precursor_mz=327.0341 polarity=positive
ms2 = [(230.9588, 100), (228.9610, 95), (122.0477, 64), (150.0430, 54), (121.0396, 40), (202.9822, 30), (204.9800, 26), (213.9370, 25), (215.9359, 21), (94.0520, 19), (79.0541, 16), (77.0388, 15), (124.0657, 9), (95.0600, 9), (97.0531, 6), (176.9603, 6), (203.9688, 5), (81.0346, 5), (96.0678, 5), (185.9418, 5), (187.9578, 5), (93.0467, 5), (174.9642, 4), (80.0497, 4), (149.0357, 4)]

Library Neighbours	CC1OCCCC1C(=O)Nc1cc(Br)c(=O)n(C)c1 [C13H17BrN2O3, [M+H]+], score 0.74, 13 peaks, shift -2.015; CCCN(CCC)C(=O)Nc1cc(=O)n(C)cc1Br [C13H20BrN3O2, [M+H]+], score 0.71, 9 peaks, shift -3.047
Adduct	[M+H]+
Formula	C13H15BrN2O3
Fragments	228.9610 C7H6BrN2O2+, 213.9370 C6H3BrN2O2+, 202.9822 C6H8BrN2O+, 150.0430 C7H6N2O2+, 122.0477 C6H6N2O+, 121.0396 C6H5N2O+, 79.0541 C6H7+, 77.0388 C6H5+
Groups	amide, pyridine, aryl bromide
Smiles	Cn1cc(NC(=O)C2CC3CCC2O3)cc(Br)c1=O
Instrument	Bruker timsTOF Pro 2
Collision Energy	60 eV
Ccs	165.8
